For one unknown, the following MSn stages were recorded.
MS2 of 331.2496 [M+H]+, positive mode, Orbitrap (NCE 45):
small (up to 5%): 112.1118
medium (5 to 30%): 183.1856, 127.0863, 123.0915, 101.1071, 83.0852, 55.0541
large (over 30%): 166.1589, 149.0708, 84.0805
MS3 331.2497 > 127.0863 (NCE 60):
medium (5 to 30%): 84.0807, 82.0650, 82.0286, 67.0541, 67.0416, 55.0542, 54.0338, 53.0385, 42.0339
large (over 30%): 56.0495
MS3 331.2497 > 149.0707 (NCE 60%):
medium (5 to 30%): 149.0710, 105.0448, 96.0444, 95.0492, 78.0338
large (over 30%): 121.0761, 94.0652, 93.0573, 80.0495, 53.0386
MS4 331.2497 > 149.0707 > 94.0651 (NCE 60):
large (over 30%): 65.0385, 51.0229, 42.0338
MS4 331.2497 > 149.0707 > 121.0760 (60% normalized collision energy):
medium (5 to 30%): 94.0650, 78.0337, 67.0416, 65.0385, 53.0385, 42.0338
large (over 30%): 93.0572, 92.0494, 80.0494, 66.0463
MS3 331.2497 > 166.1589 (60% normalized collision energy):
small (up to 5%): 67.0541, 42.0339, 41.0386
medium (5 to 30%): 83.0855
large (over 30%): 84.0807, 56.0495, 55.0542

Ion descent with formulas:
C19H31N4O+ -(C13H20N2)-> C6H11N2O+
C19H31N4O+ -(C11H22N2)-> C8H9N2O+ -(C2HNO)-> C6H8N+
C19H31N4O+ -(C11H22N2)-> C8H9N2O+ -(CO)-> C7H9N2+
C19H31N4O+ -(C8H11N3O)-> C11H20N+
Question: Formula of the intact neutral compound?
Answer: C19H30N4O
Question: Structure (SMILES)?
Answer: c1cc(NC(=O)NCC2CCCN2C2CCCCC2)c(C)nc1C
